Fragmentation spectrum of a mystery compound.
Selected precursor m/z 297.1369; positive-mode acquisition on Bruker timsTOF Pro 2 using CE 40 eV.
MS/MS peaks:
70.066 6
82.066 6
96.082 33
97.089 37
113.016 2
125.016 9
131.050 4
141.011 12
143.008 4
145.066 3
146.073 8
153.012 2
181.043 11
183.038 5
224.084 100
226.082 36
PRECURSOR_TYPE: [M+H]+. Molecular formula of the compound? C15H21ClN2O2. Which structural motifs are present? amide, tertiary amine, benzene ring, piperidine, aryl chloride. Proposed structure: CNC(=O)CCN1CCC(Oc2ccccc2Cl)CC1.
